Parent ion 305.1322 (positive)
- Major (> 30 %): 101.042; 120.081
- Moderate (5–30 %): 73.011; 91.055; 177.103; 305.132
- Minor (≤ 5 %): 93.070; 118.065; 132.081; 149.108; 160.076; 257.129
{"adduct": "[M+H]+", "formula": "C16H20N2O2S", "groups": "amide, lactam, thioether, benzene ring", "smiles": "CSC1(C(=O)N2CC(=O)N(C)c3ccccc3C2)CCC1", "instrument": "Bruker timsTOF Pro 2", "collision_energy": "20/40/60 eV combined", "ccs": "166.5"}
